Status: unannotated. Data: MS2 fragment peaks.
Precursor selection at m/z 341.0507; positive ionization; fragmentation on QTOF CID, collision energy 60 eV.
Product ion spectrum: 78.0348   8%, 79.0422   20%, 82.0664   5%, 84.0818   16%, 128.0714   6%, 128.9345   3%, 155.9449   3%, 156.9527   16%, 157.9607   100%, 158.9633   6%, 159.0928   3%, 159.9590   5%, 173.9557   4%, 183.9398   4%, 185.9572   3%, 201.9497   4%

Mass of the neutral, [M+H]+ basis: 341.0507 - 1.0073 = 340.0434 Da
The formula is C14H17BrN2O3 (+3.4 ppm, RDBE 7).
Annotated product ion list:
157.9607 C5H5BrN+, loss of C9H13NO3
156.9527 C5H4BrN+, loss of C9H14NO3
128.0714 C6H10NO2+, loss of C8H8BrNO
84.0818 C5H10N+, loss of C9H8BrNO3; tetrahydropyridinium (piperidine type)
82.0664 C5H8N+, loss of C9H10BrNO3
79.0422 C5H5N+, loss of C9H13BrNO3
78.0348 C5H4N+, loss of C9H14BrNO3
The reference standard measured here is ethyl 1-(3-bromopyridine-4-carbonyl)piperidine-2-carboxylate, C14H17BrN2O3, N1(C(=O)c2ccncc2Br)CCCCC1C(=O)OCC.
Stereochemistry: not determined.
